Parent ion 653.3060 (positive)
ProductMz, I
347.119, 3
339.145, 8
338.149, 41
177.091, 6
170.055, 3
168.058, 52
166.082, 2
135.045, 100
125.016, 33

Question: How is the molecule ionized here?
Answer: [2M+Na]+
Question: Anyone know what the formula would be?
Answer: C17H21N3O3
Question: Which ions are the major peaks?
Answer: 177.091 C11H13O2+; 135.045 C8H7O2+
Question: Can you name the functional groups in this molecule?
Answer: amide; benzene ring; pyrazole
Question: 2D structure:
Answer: Cc1c(C(=O)NC(C)c2ccc3c(c2)OCCCO3)cnn1C
Question: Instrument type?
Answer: Bruker timsTOF Pro 2
Question: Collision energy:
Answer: 60 eV
Question: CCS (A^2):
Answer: 250.8
